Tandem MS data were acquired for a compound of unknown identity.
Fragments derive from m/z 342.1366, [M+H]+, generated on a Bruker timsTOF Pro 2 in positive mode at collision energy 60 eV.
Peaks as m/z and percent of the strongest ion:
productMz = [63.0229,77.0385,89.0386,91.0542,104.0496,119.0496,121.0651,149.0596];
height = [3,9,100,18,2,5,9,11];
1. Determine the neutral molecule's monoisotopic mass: 341.1288
2. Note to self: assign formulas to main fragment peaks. 149.0596 C9H9O2+, 121.0651 C8H9O+, 119.0496 C8H7O+, 91.0542 C7H7+, 89.0386 C7H5+, 77.0385 C6H5+
3. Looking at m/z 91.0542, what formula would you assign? C7H7+
4. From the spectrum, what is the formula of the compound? C17H16FN5O2
5. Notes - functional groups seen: amide, methoxy, benzene ring, aryl fluoride
6. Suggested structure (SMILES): COCc1cccc(C(=O)Nc2cc(-n3nnnc3C)ccc2F)c1
7. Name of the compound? N-[2-fluoro-5-(5-methyl-1H-1,2,3,4-tetrazol-1-yl)phenyl]-3-(methoxymethyl)benzamide
